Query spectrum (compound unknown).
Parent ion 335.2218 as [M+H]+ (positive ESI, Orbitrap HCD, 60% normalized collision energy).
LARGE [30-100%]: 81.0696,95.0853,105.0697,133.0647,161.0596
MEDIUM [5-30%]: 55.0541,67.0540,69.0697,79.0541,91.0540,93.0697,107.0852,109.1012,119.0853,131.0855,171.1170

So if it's [M+H]+, the molecule itself is 335.2218 - 1.0073 = 334.2145 Da.
11 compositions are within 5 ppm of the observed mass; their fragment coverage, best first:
C20H30O4 +0.3 ppm, 100%
C21H26N4 -3.7 ppm, 82%
C21H31FS +4.4 ppm, 82%
No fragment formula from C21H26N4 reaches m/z 133.0647, yet C20H30O4 explains it as C9H9O+.
The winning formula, C20H30O4, shows a +0.3 ppm deviation and RDBE 6.
Identify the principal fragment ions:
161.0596 C10H9O2+, loss of C10H22O2
133.0647 C9H9O+, loss of C11H22O3
105.0697 C8H9+, loss of C12H22O4
95.0853 C7H11+, loss of C13H20O4
81.0696 C6H9+, loss of C14H22O4
Class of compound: Organoheterocyclic compounds / Naphthofurans
Correct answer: CC1C2=CC(=O)OC2(O)CC2C1CCC1C(C)(C)CCC(O)C21C with formula C20H30O4
